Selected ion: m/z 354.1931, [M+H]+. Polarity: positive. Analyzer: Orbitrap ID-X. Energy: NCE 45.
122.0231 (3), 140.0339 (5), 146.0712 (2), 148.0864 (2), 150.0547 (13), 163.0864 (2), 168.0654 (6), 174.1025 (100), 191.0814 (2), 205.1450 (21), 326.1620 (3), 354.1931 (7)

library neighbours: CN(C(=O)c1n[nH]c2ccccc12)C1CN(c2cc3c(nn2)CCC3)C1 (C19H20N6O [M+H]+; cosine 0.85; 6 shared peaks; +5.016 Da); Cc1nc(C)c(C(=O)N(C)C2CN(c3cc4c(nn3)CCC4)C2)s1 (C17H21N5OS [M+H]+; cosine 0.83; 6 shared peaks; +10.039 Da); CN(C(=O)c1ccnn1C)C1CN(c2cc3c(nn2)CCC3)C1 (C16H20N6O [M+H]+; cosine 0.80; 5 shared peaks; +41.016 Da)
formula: C19H23N5O2
precursor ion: C19H24N5O2+
rdbe: 11
smiles: CCOc1ncccc1C(=O)N(C)C1CN(c2cc3c(nn2)CCC3)C1
